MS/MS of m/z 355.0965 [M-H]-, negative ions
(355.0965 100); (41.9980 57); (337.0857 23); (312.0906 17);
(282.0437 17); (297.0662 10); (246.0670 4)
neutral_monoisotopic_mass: 356.1040. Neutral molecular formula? C18H17ClN4O2. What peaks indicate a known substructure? 41.9980 = cyanate. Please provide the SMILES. COc1cc2c(NC(C)c3ccccn3)c(C(N)=O)cnc2cc1Cl. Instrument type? Orbitrap ID-X, MSn scans merged into one pseudo-MS2. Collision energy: stepped or merged NCE 20/30/40/60.
